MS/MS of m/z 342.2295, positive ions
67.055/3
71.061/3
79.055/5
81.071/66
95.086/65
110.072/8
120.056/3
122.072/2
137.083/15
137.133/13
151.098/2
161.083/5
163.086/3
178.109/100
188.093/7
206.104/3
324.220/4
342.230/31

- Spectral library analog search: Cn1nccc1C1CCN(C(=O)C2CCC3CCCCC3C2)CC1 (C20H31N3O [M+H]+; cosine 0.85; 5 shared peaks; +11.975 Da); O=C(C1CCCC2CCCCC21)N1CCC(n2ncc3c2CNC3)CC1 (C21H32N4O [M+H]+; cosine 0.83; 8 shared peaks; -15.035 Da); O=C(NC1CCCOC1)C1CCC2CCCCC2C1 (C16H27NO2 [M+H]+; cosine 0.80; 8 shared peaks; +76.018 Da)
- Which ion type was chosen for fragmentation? [M+H]+
- Formula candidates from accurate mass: C19H27N5O (+1.9 ppm), C17H32N3O2P (-2.9 ppm), C14H33FN3O3P (-6.3 ppm); 18 CHNOPSFCl formulas within 10 ppm
- Deduce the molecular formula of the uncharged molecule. C19H27N5O
- Annotated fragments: 188.093 C9H10N5+, 178.109 C8H12N5+, 161.083 C8H9N4+, 137.133 C10H17+, 110.072 C5H8N3+, 95.086 C7H11+, 81.071 C6H9+, 79.055 C6H7+
- Translate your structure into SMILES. Cn1cc(-c2nn(C)cc2NC(=O)C2CCC3CCCCC3C2)cn1
- Name: N-{1,1'-dimethyl-1H,1'H-[3,4'-bipyrazol]-4-yl}-decahydronaphthalene-2-carboxamide
- Instrument: Bruker timsTOF Pro 2
- Energy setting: 40 eV
- CCS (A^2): 195.6
